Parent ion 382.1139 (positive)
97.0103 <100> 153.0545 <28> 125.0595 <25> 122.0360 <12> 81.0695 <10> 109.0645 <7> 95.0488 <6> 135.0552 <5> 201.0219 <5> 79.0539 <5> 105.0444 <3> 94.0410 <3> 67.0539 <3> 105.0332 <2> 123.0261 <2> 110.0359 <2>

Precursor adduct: [M+H]+. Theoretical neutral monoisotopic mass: 381.1069. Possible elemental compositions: C15H19ClF3N3O3 (-0.2 ppm), C18H23NO4S2 (-0.6 ppm), C11H25Cl2N3O7 (-0.9 ppm), C13H15F4N5O4 (+1.6 ppm), C15H21F2NO6S (+2.3 ppm); 66 CHNOPSFCl formulas within 5 ppm. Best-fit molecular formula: C18H23NO4S2. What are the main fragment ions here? 125.0595 C7H9O2+, 122.0360 C7H6O2+, 97.0103 C5H5S+. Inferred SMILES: COc1ccc(S(=O)(=O)NCC2(c3cccs3)CCCC2)c(OC)c1. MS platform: Orbitrap ID-X. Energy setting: 60% (normalized).
